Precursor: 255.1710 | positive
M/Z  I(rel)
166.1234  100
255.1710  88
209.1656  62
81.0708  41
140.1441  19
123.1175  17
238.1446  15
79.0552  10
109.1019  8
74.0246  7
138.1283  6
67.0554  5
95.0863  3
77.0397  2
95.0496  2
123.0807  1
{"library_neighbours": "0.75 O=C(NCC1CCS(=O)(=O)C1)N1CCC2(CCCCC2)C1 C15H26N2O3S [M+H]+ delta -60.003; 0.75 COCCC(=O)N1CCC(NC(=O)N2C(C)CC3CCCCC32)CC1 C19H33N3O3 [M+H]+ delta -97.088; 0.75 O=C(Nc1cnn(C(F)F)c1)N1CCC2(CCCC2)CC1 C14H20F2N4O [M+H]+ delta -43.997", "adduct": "[M+H]+", "candidate_formulas": "C10H23FN2O4 (-1.8 ppm), C13H22N2O3 (+2.7 ppm), C13H22F4 (-8.0 ppm); 8 CHNOPSFCl formulas within 10 ppm", "formula": "C13H22N2O3", "neutral_losses": "CH2O2 (formic acid (or H2O + CO)) to 209.1656", "rdbe": "4", "groups": "carboxylic acid, amide, primary amine, pyrrolidine", "smiles": "C1CCCC12CC(C)N(C(=O)CC(N)C(=O)O)C2", "instrument": "Bruker timsTOF Pro 2", "collision_energy": "stepped 20/40/60 eV", "ccs": "160.6"}
